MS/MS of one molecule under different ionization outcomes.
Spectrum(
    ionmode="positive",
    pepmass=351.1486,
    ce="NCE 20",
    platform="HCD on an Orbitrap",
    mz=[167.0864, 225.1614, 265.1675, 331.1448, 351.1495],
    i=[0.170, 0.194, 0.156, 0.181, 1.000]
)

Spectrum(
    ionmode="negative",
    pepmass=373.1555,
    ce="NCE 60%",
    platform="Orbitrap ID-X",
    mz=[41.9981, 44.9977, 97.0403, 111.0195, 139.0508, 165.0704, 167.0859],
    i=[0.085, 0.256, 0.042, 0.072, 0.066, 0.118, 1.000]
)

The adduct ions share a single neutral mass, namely 328.1594 from 351.1486 as [M+Na]+; 328.1573 from 373.1555 as [M+HCOO]-.
Formula	C19H21FN2O2
Fragments	from the [M+HCOO]- precursor, 167.0859 C13H11-, 165.0704 C13H9-, 139.0508 C6H7N2O2-, 111.0195 C4H3N2O2-, 41.9981 CNO-
Smiles	CC(NC(=O)C(c1ccccc1)c1ccccc1)C(=O)NCCF
